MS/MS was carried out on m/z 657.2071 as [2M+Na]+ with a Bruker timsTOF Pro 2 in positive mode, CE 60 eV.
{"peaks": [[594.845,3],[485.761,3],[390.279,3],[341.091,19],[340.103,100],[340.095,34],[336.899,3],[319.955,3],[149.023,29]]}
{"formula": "C17H19NO3S", "fragments": "149.023 C8H5O3+", "smiles": "C1CC(C)N(C(=O)Cc2csc3ccccc23)CC1C(=O)O"}
